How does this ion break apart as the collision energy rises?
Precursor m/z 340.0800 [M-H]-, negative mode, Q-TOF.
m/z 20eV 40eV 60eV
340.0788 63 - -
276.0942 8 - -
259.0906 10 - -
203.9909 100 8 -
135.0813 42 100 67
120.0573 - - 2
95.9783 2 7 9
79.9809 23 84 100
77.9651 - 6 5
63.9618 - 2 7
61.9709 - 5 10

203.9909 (C5H6N3O2S2-) rules the low-energy spectrum, and 79.9809 (H2NO2S-) rules the high-energy one.
{"fragments": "203.9909 C5H6N3O2S2-, 135.0813 C9H11O-, 79.9809 H2NO2S-, 61.9709 NOS-", "formula": "C14H19N3O3S2", "smiles": "CC(C)c1ccccc1OCCNc1ncc(S(N)(=O)=O)s1"}
